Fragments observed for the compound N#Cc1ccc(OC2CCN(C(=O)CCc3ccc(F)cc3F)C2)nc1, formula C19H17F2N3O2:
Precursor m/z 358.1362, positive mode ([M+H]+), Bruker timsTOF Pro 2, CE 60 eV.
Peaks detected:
High, 30-100%	70.0656 [C4H8N+] 121.0434 [C8H6F+] 127.0358 [C7H5F2+]
Mid, 5-30%	68.0501 [C4H6N+] 101.0390 [C8H5+] 103.0296 [C6H3N2+] 141.0515 [C8H7F2+]
Low, 0-5%	69.0577 [C4H7N+] 75.0235 76.0191 101.0202 107.0301 111.0687 [C6H9NO+] 129.0450 [C8H5N2+]
CCS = 186.3
